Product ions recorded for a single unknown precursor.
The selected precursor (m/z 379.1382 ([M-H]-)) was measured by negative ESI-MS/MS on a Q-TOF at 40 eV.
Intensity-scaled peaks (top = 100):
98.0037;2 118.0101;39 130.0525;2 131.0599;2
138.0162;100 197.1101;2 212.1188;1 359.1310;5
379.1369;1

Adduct [M-H]- -> M = 379.1382 + 1.0073 = 380.1455 Da
Formula: C21H18F2N4O, +1.6 ppm, RDBE 14 (one of 110 candidates at 10 ppm).
Product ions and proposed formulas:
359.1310 C21H16FN4O-, loss of hydrogen fluoride (FH)
138.0162 C7H2F2N-, loss of C14H15N3O
118.0101 C7HFN-, loss of C14H16FN3O
All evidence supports C21H18F2N4O with the connectivity N#Cc1cc(F)c(C(=O)N2CCC(Cc3nc4ccccc4[nH]3)CC2)c(F)c1.
